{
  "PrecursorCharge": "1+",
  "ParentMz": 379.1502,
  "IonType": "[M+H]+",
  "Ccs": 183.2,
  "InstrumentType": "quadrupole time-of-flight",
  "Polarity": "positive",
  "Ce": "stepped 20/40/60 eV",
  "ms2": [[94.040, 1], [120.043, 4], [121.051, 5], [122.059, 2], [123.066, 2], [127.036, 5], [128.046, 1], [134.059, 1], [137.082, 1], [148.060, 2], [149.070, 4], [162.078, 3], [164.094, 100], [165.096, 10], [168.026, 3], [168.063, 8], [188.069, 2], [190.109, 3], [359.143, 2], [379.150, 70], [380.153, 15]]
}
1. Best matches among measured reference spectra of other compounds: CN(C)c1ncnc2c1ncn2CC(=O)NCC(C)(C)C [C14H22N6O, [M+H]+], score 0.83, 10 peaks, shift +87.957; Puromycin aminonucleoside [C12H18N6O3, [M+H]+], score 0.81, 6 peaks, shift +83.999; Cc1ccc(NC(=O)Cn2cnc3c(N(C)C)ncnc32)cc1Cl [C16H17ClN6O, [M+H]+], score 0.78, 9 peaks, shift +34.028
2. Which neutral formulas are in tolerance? C17H17F3N6O (+3.5 ppm), C11H20ClFN10O2 (-3.7 ppm), C13H23ClF4N4O2 (-4.3 ppm), C22H19F5 (+5.9 ppm); 124 CHNOPSFCl formulas within 10 ppm
3. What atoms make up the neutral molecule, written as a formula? C17H17F3N6O
4. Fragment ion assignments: 127.036 C7H5F2+, 121.051 C5H5N4+, 120.043 C7H6NO+
5. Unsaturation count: 11
6. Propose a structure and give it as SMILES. CC(C(=O)Nc1ccccc1C(F)(F)F)n1cnc2c(N(C)C)ncnc21
